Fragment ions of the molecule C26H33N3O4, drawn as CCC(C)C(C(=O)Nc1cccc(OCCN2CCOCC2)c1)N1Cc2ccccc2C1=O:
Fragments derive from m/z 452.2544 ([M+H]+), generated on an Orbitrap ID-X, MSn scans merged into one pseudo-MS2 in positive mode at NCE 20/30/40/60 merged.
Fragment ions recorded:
#	m/z	Rel. Int.	ion
1	202.1226	47	C13H16NO+
2	146.0599	100	C9H8NO+
3	134.0599	96	C8H8NO+
4	116.0494	47	C8H6N+
5	91.0541	63	C7H7+
6	89.0385	23	C7H5+
7	69.0698	22	C5H9+
8	65.0385	24	C5H5+
